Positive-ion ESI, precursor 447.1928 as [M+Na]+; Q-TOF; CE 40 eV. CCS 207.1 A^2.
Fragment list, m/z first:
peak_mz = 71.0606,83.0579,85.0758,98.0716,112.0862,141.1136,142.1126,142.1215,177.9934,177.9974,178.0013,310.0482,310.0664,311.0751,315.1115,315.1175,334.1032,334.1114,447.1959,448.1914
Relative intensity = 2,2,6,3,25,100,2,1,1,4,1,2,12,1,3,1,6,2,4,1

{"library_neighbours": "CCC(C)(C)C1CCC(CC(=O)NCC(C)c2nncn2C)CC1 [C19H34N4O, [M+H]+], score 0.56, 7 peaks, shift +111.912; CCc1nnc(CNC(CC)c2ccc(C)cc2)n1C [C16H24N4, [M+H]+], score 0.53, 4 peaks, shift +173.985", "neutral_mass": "424.2032", "candidate_formulas": "C19H26F2N6O3 (+0.3 ppm), C21H32N2O5S (+0.9 ppm), C18H30F6O4 (-2.9 ppm), C19H31F3N2O3S (+6.7 ppm), C23H34FO2PS (+8.2 ppm); 121 CHNOPSFCl formulas within 10 ppm", "formula": "C21H32N2O5S", "groups": "carboxylic acid, amide, sulfonamide, benzene ring", "smiles": "CC(C)CC(NC(=O)CCc1ccc(S(=O)(=O)N2CCCCCC2)cc1)C(=O)O"}
